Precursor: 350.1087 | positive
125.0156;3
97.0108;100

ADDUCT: [M+H]+
NEUTRAL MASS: 349.1016
FORMULA: C17H20ClN3OS
GROUPS: tertiary amine; urea; benzene ring; pyrrolidine; thiophene; aryl chloride
NAME: 1-[(4-chlorophenyl)methyl]-3-{1-[(thiophen-3-yl)methyl]pyrrolidin-3-yl}urea
SMILES: O=C(NCc1ccc(Cl)cc1)NC1CCN(Cc2ccsc2)C1
INSTRUMENT: Orbitrap ID-X
COLLISION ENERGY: NCE 60%
